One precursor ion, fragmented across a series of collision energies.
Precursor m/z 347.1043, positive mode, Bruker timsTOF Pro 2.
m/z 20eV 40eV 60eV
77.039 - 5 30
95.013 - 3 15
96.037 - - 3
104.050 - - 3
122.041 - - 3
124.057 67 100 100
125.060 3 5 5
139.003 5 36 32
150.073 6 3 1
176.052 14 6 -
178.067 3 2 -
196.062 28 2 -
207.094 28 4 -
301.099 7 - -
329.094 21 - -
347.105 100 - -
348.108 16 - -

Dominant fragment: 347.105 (C17H16FN2O5+) at low energy, 124.057 (C7H7FN+) at high energy.
{"adduct": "[M+H]+", "fragments": "329.094 C17H14FN2O4+, 207.094 C11H12FN2O+, 176.052 C10H7FNO+, 124.057 C7H7FN+, 95.013 C5H3O2+", "formula": "C17H15FN2O5", "smiles": "CN(C(=O)c1ccc(C(=O)O)o1)C1CCN(c2ccccc2F)C1=O"}
